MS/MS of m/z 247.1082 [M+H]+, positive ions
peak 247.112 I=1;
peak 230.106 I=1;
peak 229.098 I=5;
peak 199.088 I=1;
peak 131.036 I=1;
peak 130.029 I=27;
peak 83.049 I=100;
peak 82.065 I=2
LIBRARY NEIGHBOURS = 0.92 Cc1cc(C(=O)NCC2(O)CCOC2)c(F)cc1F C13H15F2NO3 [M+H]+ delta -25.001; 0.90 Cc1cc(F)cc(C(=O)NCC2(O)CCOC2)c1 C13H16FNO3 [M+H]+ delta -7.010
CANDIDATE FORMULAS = C13H14N2O3 (+2.0 ppm), C11H16F2N2S (+2.8 ppm), C9H18F3O2P (+5.2 ppm); 16 CHNOPSFCl formulas within 10 ppm
FORMULA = C13H14N2O3
SMILES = N#Cc1cccc(C(=O)NCC2(O)CCOC2)c1
NAME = 3-cyano-N-[(3-hydroxyoxolan-3-yl)methyl]benzamide
INSTRUMENT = Bruker timsTOF Pro 2
COLLISION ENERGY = 20 eV
CCS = 158.7
